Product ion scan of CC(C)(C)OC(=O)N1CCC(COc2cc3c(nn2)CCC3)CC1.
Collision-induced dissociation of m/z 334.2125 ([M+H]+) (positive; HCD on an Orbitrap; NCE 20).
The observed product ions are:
#Peak m/z,Abundance,ion
142.0859,1.00,C7H12NO2+
137.0706,0.10,C7H9N2O+
98.0960,0.91,C6H12N+
